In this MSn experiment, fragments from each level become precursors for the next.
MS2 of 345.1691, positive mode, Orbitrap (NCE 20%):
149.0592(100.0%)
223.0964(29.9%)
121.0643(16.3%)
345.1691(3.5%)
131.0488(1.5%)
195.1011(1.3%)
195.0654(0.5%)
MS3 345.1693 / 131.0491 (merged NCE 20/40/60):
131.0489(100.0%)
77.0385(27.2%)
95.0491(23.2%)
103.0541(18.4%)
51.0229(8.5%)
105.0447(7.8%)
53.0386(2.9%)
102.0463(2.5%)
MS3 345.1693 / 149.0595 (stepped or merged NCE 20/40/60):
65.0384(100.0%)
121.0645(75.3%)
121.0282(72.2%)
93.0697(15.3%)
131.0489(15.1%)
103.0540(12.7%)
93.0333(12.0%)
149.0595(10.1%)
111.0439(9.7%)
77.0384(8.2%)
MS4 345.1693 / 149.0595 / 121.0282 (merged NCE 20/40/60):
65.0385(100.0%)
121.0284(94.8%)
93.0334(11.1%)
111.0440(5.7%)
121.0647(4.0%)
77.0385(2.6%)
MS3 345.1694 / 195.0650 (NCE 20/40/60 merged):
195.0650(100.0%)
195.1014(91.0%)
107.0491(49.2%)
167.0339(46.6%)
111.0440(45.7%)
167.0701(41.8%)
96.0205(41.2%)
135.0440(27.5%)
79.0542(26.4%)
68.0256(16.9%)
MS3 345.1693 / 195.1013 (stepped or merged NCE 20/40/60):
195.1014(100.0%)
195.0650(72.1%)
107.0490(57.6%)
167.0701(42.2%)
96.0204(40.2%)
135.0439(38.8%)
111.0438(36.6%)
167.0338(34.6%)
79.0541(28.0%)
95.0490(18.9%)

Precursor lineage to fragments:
C20H25O5+, minus C11H18O4 gives C9H7O+
C20H25O5+, minus C11H16O3 gives C9H9O2+, minus C2H4 gives C7H5O2+
C20H25O5+, minus C10H14O gives C10H11O4+
C20H25O5+, minus C9H10O2 gives C11H15O3+
1. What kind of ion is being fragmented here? [M+H]+
2. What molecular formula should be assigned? C20H24O5
3. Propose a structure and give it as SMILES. CCOc1cc(C(=O)c2ccccc2OCC)c(OCC)cc1OC
